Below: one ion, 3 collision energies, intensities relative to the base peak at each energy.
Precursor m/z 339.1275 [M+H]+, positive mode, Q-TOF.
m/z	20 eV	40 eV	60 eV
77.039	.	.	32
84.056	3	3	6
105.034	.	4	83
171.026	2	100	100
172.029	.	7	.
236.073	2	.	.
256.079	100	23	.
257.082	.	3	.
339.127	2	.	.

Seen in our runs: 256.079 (C12H12F2NO3+) tops the low-energy scan, 171.026 (C8H5F2O2+) tops the high-energy scan.
fragments: 256.079 C12H12F2NO3+; 171.026 C8H5F2O2+
formula: C15H16F2N4O3
smiles: c1(C2COCCN2Cc2cccc3c2OC(F)(F)O3)ncnn1C
name: 4-[(2,2-difluoro-1,3-dioxaindan-4-yl)methyl]-3-(1-methyl-1H-1,2,4-triazol-5-yl)morpholine
